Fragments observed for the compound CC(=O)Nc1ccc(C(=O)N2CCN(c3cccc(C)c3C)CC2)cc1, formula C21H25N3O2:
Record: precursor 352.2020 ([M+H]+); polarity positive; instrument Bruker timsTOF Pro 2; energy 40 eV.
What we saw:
mz <- c(92.050, 120.045, 121.029, 162.056)
ab <- c(67, 999, 171, 467)
assignment <- c("C6H6N+", "C7H6NO+", NA, "C9H8NO2+")
Ion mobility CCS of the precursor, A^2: 195.8
